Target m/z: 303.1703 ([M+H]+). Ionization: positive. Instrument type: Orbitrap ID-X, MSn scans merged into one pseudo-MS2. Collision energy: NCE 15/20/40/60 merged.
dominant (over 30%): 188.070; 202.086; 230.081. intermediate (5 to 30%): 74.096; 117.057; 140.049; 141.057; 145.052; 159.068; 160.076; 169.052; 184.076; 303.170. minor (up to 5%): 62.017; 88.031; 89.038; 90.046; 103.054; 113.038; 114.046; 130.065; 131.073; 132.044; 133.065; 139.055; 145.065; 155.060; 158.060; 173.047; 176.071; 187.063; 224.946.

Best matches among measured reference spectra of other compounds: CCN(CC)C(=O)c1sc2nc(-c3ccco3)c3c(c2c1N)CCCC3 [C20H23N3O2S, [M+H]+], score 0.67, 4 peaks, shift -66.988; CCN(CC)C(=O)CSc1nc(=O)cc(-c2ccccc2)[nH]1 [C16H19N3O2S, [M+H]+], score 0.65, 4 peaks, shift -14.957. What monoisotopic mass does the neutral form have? 302.1630. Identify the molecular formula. C17H22N2O3. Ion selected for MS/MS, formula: C17H23N2O3+. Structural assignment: CCCN(C)C(=O)CCc1cc2cc(OC)ccc2[nH]c1=O.
